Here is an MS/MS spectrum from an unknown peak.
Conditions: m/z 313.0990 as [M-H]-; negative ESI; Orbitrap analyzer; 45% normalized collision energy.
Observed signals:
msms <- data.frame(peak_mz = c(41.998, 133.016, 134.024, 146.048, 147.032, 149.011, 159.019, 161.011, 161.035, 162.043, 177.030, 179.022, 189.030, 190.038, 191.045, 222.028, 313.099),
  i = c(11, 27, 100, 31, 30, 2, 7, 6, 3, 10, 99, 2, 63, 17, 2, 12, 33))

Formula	C17H15FN2O3
Smiles	CC(CNC(=O)c1cccc2[nH]c(=O)oc12)c1cccc(F)c1
